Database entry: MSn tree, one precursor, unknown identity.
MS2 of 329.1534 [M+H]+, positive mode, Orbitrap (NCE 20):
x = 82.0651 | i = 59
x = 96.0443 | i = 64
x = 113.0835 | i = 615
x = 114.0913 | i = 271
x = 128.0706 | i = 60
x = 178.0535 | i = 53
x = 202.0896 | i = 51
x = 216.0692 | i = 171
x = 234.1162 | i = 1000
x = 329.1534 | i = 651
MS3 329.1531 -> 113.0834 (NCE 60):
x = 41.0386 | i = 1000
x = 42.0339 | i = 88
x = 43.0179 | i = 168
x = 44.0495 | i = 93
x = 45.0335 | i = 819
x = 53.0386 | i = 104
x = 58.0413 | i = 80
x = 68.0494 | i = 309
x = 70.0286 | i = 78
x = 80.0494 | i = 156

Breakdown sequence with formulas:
C15H25N2O4S+ -(C9H14NO3S)-> C6H11NO+
Chemical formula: C15H24N2O4S. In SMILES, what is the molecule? COC1CC(COc2cccnc2)N(S(=O)(=O)CC(C)C)C1.
